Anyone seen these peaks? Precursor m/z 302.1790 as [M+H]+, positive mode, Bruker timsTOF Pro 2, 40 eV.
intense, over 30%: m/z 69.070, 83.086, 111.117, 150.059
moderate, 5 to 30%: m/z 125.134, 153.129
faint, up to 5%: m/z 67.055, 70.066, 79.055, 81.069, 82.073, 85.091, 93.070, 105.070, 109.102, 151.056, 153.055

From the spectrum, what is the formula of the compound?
C15H27NO3S
Groups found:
amide
Structure, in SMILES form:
CC1CN(C(=O)CC2CCCCC2(C)C)CCS1(=O)=O
